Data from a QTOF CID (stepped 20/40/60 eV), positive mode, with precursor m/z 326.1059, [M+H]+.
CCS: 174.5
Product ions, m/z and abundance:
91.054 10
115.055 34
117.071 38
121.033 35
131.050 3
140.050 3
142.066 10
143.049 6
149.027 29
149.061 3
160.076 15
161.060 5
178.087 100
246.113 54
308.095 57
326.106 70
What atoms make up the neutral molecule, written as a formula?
C15H19NO5S
Compound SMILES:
CS(=O)(=O)CCCC(=O)N1CCc2c(cccc2C(=O)O)C1
